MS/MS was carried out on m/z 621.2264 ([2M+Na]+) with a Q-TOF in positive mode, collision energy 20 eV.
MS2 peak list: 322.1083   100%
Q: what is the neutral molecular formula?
C15H14FN5O
Unsaturation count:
11
